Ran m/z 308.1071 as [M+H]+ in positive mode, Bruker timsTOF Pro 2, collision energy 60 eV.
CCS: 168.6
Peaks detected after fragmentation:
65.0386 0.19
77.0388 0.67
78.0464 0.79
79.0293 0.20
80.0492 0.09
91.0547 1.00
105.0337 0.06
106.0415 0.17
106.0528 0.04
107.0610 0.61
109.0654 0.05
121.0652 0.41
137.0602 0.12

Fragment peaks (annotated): 91.0547 C7H7+, 78.0464 C6H6+, 77.0388 C6H5+
The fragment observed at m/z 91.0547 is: C7H7+
What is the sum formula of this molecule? C14H17N3O3S
Q: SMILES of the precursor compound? COc1ccc(S(=O)(=O)NC(C)c2cnccn2)c(C)c1
Known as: 4-methoxy-2-methyl-N-[(1R)-1-(pyrazin-2-yl)ethyl]benzene-1-sulfonamide
